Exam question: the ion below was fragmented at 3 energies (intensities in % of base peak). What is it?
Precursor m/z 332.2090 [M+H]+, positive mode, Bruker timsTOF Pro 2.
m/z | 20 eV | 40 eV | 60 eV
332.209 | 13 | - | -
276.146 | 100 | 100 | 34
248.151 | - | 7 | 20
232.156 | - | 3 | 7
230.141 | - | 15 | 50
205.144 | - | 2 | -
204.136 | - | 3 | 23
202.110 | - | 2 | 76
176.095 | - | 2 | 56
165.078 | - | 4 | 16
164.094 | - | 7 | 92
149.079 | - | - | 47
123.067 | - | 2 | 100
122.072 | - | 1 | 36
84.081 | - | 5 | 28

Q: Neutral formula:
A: C17H25N5O2
Q: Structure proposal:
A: O=C(OC(C)(C)C)C1CCCCN1c1cc(CC)nc2ncnn12
